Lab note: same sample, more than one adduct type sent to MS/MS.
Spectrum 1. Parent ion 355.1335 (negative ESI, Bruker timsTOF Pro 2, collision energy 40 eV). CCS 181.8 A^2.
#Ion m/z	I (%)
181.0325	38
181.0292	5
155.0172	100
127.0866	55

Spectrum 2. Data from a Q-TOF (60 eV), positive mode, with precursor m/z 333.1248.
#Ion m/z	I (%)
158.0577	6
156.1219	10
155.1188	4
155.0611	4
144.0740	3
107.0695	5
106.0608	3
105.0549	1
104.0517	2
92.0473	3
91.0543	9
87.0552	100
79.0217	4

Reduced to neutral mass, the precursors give 310.1353 from 355.1335 as [M+HCOO]-; 310.1356 from 333.1248 as [M+Na]+.
1. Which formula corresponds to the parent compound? C15H22N2O3S
2. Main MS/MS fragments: from the [M+HCOO]- precursor, 181.0325 C9H9O2S-, 155.0172 C7H7O2S-, 127.0866 C6H11N2O-
3. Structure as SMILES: O=C(NCCS(=O)(=O)Cc1ccccc1)NC1CCCC1
4. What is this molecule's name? 3-cyclopentyl-1-(2-phenylmethanesulfonylethyl)urea
